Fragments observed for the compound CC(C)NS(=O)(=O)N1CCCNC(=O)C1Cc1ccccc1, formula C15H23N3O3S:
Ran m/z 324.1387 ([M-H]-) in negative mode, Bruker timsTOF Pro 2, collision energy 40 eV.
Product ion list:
#Product m/z | Rel. Int. | Annotation
63.963 | 13 | O2S-
64.970 | 12 | HO2S-
122.028 | 100 | C3H8NO2S-
172.076 | 3 | 
203.120 | 3 | C12H15N2O-
CCS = 172.7
